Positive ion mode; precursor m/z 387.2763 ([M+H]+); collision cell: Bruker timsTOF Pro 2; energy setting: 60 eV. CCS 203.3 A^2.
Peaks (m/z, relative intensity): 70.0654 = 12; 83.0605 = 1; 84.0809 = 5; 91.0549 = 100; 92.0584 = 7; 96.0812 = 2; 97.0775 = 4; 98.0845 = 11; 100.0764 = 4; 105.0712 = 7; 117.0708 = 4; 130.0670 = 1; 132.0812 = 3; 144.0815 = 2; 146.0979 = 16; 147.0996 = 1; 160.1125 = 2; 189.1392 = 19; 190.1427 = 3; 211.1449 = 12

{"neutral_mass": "386.2682", "fragments": "211.1449 C11H19N2O2+, 189.1392 C12H17N2+, 146.0979 C10H12N+, 91.0549 C7H7+, 70.0654 C4H8N+", "diagnostic_ions": "100.0764 = methylene-morpholinium, 91.0549 = benzyl/tropylium, 70.0654 = pyrrolinium (proline/pyrrolidine immonium)", "formula": "C22H34N4O2", "smiles": "O=C(CN1CCN(Cc2ccccc2)CC1)N1CCCC1CN1CCOCC1", "name": "2-(4-benzylpiperazin-1-yl)-1-[(2S)-2-[(morpholin-4-yl)methyl]pyrrolidin-1-yl]ethan-1-one"}
